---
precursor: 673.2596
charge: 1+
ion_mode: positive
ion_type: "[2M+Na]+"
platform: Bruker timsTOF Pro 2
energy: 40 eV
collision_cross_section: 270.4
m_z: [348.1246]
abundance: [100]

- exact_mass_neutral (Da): 325.1348
- Which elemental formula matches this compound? C16H23NO4S
- Identify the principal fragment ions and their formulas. 348.1246 C16H23NNaO4S+
